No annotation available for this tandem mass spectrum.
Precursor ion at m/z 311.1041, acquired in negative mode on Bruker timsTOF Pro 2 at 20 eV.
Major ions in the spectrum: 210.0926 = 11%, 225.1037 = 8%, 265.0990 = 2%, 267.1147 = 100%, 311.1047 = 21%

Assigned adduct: [M-H]-. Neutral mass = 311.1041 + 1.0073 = 312.1114 Da.
formula_candidates=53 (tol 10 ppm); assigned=C17H16N2O4; error=+1.2 ppm; rdbe=11
Formulas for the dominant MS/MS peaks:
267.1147 C16H15N2O2-, loss of carbon dioxide (CO2)
225.1037 C14H13N2O-, loss of C3H2O3
Here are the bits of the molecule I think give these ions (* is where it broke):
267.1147 *C1Cc2ccccc2CN1C(=O)c1ccc(=O)n(C)c1
What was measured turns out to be Cn1cc(C(=O)N2Cc3ccccc3CC2C(=O)O)ccc1=O, i.e. C17H16N2O4.
